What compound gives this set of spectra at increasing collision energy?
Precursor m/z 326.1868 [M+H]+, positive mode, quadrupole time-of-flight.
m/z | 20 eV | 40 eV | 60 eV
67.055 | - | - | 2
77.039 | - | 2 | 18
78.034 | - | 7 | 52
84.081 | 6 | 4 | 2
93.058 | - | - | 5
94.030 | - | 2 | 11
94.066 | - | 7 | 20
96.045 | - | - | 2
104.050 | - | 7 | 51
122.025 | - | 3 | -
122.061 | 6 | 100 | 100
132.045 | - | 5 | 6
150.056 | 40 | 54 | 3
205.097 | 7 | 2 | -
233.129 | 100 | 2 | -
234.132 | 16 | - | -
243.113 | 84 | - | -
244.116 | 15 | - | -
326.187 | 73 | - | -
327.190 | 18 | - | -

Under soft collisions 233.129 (C13H17N2O2+) leads; under hard collisions 122.061 (C7H8NO+) leads.
Annotate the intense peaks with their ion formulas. 233.129 C13H17N2O2+, 150.056 C8H8NO2+, 122.061 C7H8NO+, 104.050 C7H6N+, 94.066 C6H8N+, 94.030 C5H4NO+, 78.034 C5H4N+, 77.039 C6H5+
Molecular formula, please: C19H23N3O2
Q: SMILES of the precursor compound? CCOc1cccnc1C(=O)N1CCC(Nc2ccccc2)CC1
Compound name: 1-(3-ethoxypyridine-2-carbonyl)-N-phenylpiperidin-4-amine
